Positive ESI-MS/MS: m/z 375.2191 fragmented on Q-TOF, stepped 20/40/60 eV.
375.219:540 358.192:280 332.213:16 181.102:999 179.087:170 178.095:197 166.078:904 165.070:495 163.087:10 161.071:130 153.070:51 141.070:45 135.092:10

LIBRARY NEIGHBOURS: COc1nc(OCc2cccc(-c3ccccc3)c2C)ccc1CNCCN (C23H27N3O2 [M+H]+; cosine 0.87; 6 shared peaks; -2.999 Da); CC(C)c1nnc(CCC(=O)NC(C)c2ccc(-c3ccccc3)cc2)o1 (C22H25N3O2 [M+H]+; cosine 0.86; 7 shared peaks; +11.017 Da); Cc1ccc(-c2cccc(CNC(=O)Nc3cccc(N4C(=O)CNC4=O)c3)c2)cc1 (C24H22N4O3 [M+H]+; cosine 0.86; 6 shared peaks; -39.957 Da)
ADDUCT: [M+H]+
NEUTRAL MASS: 374.2107
FORMULA: C23H26N4O
FRAGMENTS: 358.192 C23H24N3O+, 181.102 C14H13+, 179.087 C14H11+, 166.078 C13H10+, 165.070 C13H9+
SMILES: Cc1ccccc1-c1ccccc1CNCC1CCn2ncc(C(N)=O)c2C1
NAME: 5-{[({2'-methyl-[1,1'-biphenyl]-2-yl}methyl)amino]methyl}-4H,5H,6H,7H-pyrazolo[1,5-a]pyridine-3-carboxamide
